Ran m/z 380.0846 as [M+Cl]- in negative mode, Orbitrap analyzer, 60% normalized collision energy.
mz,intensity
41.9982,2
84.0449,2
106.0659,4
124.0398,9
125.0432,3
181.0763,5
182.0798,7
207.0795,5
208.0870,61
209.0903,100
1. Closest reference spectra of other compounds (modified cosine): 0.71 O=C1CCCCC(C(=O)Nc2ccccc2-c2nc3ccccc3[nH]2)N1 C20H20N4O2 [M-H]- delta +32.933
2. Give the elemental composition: C17H19N3O3S
3. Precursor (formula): C17H19ClN3O3S-
4. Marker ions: 41.9982 = cyanate
5. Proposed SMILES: Cc1ccc(CC(=O)Nc2cccc(N3CCCS3(=O)=O)c2)cn1
